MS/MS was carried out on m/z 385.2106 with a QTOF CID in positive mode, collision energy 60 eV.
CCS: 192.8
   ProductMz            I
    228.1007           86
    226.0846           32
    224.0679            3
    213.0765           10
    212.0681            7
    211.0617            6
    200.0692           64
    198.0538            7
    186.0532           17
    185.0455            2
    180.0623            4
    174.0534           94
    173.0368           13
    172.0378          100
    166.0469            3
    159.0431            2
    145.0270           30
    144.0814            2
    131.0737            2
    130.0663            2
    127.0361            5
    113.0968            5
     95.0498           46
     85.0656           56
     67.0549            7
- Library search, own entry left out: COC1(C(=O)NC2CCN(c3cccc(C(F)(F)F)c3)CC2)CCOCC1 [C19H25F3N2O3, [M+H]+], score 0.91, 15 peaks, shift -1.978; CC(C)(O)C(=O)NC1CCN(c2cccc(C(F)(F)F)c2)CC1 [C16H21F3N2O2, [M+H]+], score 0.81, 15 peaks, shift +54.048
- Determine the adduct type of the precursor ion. [M+H]+
- Elemental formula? C20H27F3N2O2
- Fragment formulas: 226.0846 C12H11F3N+; 200.0692 C10H9F3N+; 174.0534 C8H7F3N+; 172.0378 C8H5F3N+; 85.0656 C5H9O+
- SMILES: N(C(=O)C1(OCC)CCCC1)C1CCN(c2cccc(C(F)(F)F)c2)CC1
